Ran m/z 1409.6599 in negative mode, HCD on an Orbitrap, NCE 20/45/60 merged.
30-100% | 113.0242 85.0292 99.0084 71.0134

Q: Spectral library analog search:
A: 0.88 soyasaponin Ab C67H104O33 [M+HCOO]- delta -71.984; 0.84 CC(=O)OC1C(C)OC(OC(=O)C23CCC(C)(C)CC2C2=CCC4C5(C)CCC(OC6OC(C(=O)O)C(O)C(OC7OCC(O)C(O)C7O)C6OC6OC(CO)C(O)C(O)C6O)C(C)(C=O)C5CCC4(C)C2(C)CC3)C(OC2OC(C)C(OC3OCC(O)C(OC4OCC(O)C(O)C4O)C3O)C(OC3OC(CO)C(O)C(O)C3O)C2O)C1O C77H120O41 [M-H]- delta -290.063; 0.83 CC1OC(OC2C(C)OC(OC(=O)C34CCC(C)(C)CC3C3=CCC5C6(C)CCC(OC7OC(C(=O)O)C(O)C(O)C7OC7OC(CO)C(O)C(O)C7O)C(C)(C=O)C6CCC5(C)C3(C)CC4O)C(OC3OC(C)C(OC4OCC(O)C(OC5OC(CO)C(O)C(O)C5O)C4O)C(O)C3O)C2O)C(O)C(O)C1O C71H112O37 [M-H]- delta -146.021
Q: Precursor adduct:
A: [M-H]-
Q: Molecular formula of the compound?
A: C66H106O32
Q: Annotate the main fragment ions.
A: 113.0242 C5H5O3-; 99.0084 C4H3O3-; 85.0292 C4H5O2-
Q: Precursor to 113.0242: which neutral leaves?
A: C61H100O29
Q: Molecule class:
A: Lipids and lipid-like molecules > Prenol lipids > Terpene glycosides
Q: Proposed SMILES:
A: CC1OC(OC2C(C)OC(OC3C(OC(=O)C45CCC(C)(C)CC4C4=CCC6C7(C)CCC(OC8OC(C(=O)O)C(O)C(O)C8OC8OC(CO)C(O)C(OC9OC(C)C(O)C(O)C9O)C8O)C(C)(CO)C7CCC6(C)C4(C)CC5)OC(CO)C(O)C3O)C(O)C2O)C(O)C(O)C1O
